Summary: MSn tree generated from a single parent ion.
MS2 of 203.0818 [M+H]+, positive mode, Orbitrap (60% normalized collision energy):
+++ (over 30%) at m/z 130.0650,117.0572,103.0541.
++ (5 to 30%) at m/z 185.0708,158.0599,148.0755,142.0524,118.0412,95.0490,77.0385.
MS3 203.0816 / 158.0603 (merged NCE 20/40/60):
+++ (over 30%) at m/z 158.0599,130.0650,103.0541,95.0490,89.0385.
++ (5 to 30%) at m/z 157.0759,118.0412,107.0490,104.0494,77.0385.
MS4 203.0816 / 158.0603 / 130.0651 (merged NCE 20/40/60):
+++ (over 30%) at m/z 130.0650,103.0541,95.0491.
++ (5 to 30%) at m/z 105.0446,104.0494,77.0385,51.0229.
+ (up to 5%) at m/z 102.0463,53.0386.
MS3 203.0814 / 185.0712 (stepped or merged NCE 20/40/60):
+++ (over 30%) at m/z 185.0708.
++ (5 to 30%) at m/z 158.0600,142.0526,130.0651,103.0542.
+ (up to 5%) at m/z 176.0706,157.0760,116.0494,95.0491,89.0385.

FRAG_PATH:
C11H11N2O2+, minus CH3NO gives C10H8NO+, minus CO gives C9H8N+
C11H11N2O2+, minus H2O gives C11H9N2O+
{"formula": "C11H10N2O2", "smiles": "Cc1ccc(-n2ccnc2)c(C(=O)O)c1"}
